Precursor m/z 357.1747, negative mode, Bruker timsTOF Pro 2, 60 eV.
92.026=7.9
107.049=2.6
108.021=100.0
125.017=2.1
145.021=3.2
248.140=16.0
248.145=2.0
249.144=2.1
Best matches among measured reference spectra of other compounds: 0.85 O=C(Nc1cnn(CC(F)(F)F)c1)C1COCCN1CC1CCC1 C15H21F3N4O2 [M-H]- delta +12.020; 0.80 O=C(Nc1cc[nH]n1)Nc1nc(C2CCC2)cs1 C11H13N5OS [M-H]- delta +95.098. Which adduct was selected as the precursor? [M-H]-. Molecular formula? C16H24F2N4O3. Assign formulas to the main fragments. 248.140 C13H18N3O2-, 92.026 C4H2N3-. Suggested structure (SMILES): N(C(=O)N1CCC(OCC2CCCO2)CC1)c1cnn(CC(F)F)c1.
